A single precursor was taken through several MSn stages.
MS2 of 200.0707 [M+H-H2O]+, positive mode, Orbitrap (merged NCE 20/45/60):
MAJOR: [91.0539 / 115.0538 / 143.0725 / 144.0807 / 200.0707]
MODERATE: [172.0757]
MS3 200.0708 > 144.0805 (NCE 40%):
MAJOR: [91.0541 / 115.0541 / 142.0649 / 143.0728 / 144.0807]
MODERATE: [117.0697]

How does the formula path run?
C12H10NO2+ -(C2O2)-> C10H10N+
Formula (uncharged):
C12H11NO3
What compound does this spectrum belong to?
6,8-Dimethyl-4-hydroxyquinoline-3-carboxylic acid
Tentative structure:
Cc1cc(C)c2[nH]cc(C(=O)O)c(=O)c2c1
